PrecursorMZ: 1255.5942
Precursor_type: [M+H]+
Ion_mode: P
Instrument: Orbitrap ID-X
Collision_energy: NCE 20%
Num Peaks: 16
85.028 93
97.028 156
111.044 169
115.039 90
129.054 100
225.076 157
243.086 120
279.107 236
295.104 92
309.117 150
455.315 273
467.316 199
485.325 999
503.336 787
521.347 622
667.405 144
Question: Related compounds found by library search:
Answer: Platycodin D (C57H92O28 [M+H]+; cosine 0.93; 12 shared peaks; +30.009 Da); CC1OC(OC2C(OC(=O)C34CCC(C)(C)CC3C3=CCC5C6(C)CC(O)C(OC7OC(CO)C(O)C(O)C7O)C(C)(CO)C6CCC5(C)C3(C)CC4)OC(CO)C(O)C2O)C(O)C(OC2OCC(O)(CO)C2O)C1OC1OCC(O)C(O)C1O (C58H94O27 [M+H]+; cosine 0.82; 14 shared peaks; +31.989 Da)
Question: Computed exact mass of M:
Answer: 1254.5881
Question: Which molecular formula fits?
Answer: C58H94O29
Question: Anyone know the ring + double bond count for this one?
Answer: 12
Question: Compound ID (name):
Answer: Deapi-platycodin D3
Question: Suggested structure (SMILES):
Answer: CC1OC(OC2C(OC(=O)C34CCC(C)(C)CC3C3=CCC5C6(C)CC(O)C(OC7OC(COC8OC(CO)C(O)C(O)C8O)C(O)C(O)C7O)C(CO)(CO)C6CCC5(C)C3(C)CC4O)OCC(O)C2O)C(O)C(O)C1OC1OCC(O)C(O)C1O
Question: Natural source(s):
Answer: Platycodon grandiflorus
